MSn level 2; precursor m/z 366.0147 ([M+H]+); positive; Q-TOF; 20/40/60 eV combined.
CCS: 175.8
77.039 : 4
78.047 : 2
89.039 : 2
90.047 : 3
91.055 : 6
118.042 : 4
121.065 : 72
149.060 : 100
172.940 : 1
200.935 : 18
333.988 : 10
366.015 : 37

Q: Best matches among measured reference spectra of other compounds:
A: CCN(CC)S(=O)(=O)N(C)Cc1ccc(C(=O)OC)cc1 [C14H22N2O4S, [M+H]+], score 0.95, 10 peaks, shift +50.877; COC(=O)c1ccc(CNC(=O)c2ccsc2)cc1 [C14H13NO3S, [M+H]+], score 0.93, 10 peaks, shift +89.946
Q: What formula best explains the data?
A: C16H13BrFNO3
Q: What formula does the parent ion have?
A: C16H14BrFNO3+
Q: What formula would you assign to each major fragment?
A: 333.988 C15H10BrFNO2+, 200.935 C7H3BrFO+, 121.065 C8H9O+, 118.042 C8H6O+, 91.055 C7H7+, 90.047 C7H6+
Q: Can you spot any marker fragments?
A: 91.055 = benzyl/tropylium
Q: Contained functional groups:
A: ester, amide, methoxy, benzene ring, aryl fluoride, aryl bromide
Q: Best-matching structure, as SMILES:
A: Brc1cc(F)ccc1C(=O)NCc1ccc(C(=O)OC)cc1
Q: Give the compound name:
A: methyl 4-{[(2-bromo-4-fluorophenyl)formamido]methyl}benzoate
